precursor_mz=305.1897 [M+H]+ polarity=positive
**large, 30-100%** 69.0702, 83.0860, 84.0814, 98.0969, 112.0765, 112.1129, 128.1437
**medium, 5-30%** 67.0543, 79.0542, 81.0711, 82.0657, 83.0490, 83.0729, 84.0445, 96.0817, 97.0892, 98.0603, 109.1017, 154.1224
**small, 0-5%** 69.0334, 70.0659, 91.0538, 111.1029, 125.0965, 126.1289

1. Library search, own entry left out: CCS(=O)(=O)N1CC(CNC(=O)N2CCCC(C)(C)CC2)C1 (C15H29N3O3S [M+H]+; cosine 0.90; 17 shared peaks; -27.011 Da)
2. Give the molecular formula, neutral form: C14H28N2O3S
3. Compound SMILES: CCS(=O)(=O)CC(C)NC(=O)N1CCC(C(C)C)CC1
4. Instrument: Bruker timsTOF Pro 2
5. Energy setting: 60 eV
6. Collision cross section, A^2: 173.0
